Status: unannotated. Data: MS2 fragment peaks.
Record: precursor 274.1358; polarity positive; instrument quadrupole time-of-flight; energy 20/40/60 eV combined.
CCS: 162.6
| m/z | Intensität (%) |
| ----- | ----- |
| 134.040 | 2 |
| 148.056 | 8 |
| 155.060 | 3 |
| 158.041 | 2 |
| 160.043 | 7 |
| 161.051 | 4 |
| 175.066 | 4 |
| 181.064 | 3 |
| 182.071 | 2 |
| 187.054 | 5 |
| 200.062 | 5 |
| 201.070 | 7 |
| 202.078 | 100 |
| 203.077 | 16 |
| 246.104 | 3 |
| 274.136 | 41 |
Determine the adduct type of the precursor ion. [M+H]+
Based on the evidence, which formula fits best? C15H16FN3O
Please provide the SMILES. Cc1cc(F)cc2c(NC(C)CCO)c(C#N)cnc12
Best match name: 6-fluoro-4-[(4-hydroxybutan-2-yl)amino]-8-methylquinoline-3-carbonitrile
